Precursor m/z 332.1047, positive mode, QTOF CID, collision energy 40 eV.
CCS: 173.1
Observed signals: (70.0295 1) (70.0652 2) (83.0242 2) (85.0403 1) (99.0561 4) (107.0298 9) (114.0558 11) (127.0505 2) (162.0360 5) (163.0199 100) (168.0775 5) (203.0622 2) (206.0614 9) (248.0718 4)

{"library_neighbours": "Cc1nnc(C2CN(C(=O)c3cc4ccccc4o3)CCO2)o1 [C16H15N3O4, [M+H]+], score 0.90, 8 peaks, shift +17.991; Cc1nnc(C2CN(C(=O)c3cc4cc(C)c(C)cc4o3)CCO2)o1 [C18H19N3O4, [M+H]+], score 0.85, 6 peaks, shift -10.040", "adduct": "[M+H]+", "neutral_mass": "331.0968", "formula": "C16H14FN3O4", "fragments": "206.0614 C11H9FNO2+, 163.0199 C9H4FO2+, 162.0360 C9H5FNO+, 114.0558 C5H8NO2+, 107.0298 C7H4F+", "groups": "amide, benzene ring, morpholine, furan, aryl fluoride", "name": "4-(5-fluoro-1-benzofuran-2-carbonyl)-2-(5-methyl-1,3,4-oxadiazol-2-yl)morpholine", "smiles": "Cc1nnc(C2CN(C(=O)c3cc4cc(F)ccc4o3)CCO2)o1"}
